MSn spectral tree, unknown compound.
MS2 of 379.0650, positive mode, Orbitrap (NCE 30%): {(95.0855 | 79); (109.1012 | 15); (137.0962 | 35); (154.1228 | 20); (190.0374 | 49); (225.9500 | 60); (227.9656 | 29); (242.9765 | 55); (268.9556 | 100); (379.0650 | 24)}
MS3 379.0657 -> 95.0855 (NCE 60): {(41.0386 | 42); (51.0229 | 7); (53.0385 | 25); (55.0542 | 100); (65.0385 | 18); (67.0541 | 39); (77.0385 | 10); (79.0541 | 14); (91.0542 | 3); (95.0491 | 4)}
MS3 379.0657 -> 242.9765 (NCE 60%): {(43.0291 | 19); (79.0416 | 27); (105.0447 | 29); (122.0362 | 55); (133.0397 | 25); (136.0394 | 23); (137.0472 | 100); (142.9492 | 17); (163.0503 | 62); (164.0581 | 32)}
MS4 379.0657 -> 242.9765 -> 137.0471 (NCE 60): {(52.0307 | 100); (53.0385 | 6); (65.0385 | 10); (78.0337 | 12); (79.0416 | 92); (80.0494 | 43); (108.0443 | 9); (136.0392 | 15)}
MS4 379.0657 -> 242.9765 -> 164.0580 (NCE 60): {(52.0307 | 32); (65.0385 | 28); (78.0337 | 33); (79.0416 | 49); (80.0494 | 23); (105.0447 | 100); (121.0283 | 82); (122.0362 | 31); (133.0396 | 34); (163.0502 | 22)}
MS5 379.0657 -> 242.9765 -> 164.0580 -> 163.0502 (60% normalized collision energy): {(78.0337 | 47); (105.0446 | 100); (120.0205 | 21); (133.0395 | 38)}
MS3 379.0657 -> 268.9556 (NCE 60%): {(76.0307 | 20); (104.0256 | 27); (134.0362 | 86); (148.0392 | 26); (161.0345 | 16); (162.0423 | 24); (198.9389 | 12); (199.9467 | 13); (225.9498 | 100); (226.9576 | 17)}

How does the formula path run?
C17H20BrN2O3+ -(C10H9BrN2O3)-> C7H11+
C17H20BrN2O3+ -(C9H12O)-> C8H8BrN2O2+ -(Br)-> C8H8N2O2+ -(H)-> C8H7N2O2+
C17H20BrN2O3+ -(C8H14)-> C9H6BrN2O3+
{"adduct": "[M+H]+", "formula": "C17H19BrN2O3", "smiles": "CC12CCCCC1C2C(=O)NN=Cc1cc2c(cc1Br)OCO2"}
